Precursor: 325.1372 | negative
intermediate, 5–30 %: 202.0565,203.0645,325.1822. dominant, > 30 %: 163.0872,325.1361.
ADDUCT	[M-H]-
FORMULA	C19H22N2OS
GROUPS	amide, benzene ring, thiazole
SMILES	CCc1ccc(-c2csc(NC(=O)C3CC4CCC3C4)n2)cc1
INSTRUMENT	Orbitrap ID-X
COLLISION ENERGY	NCE 20/60 merged
